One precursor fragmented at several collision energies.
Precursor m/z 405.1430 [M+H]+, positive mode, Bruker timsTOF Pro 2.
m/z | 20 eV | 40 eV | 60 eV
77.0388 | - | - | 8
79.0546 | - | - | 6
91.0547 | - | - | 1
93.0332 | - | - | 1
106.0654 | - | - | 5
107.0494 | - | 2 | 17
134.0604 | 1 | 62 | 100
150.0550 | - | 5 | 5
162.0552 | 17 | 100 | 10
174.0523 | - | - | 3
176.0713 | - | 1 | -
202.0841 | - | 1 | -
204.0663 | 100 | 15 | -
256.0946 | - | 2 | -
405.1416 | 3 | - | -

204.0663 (C11H10NO3+) dominates at low energy and 134.0604 (C8H8NO+) at high energy.
fragments: 204.0663 C11H10NO3+, 162.0552 C9H8NO2+, 134.0604 C8H8NO+, 107.0494 C7H7O+
formula: C21H19F3N2O3
name: 4-{3-oxo-3-[6-(trifluoromethyl)-1,2,3,4-tetrahydroquinolin-1-yl]propyl}-3,4-dihydro-2H-1,4-benzoxazin-3-one
smiles: O=C(CCN1C(=O)COc2ccccc21)N1CCCc2cc(C(F)(F)F)ccc21
